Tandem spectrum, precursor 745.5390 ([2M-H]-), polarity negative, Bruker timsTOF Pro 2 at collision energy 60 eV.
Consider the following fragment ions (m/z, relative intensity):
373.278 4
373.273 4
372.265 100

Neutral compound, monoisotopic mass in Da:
373.2729
Give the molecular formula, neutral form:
C22H35N3O2
